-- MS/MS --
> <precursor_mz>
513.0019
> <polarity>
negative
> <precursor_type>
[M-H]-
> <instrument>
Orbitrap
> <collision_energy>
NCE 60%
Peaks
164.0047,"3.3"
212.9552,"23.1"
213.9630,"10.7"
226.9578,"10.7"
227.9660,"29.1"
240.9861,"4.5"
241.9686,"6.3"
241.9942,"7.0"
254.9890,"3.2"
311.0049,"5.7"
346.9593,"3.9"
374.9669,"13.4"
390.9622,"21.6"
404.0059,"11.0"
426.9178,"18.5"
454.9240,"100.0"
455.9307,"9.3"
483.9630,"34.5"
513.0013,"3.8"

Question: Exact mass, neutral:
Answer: 514.0109
Question: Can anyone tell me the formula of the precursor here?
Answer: C18H17N4O6S4-
Question: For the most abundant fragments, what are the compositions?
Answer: 483.9630 C16H12N4O6S4-, 454.9240 C14H7N4O6S4-, 241.9942 C9H8NO3S2-, 226.9578 C7H3N2O3S2-, 213.9630 C7H4NO3S2-
Question: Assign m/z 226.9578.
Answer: C7H3N2O3S2-
Question: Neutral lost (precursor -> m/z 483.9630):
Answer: C2H5
Question: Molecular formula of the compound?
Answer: C18H18N4O6S4
Question: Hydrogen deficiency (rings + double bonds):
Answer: 12
Question: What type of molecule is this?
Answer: Organoheterocyclic compounds / Benzothiazoles
Question: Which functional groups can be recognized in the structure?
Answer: sulfonic acid, benzene ring, thiazole
Question: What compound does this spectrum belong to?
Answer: ABTS
Question: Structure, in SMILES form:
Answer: s1c(=NN=c2sc3cc(S(=O)(=O)O)ccc3n2CC)n(CC)c2ccc(S(=O)(=O)O)cc12
